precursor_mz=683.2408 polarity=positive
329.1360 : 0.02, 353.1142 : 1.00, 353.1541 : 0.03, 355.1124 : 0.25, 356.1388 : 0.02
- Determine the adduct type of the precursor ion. [2M+Na]+
- what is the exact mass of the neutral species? 330.1247
- Give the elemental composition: C17H19ClN4O
- Annotated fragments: 353.1142 C17H19ClN4NaO+
- Hydrogen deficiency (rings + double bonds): 10
- Which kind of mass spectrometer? Bruker timsTOF Pro 2
- Energy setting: 20 eV
- Collision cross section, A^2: 244.5
